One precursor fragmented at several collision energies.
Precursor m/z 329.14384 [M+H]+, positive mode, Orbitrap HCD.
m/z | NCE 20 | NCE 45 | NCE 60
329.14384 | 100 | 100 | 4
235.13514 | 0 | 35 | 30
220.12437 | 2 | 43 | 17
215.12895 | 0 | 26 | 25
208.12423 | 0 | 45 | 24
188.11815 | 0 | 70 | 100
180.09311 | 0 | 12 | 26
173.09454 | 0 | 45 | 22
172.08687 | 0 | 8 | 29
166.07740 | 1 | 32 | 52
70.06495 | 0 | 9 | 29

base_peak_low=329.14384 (C14H22FN4O2S+); base_peak_high=188.11815 (C11H14N3+)
Annotated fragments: 235.13514 C12H16FN4+; 220.12437 C12H15FN3+; 215.12895 C12H15N4+; 208.12423 C11H15FN3+; 188.11815 C11H14N3+; 180.09311 C9H11FN3+; 173.09454 C10H11N3+; 172.08687 C10H10N3+. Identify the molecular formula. C14H21FN4O2S. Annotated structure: CN(C1CCN(c2ncnc(C3CC3)c2F)CC1)S(C)(=O)=O.
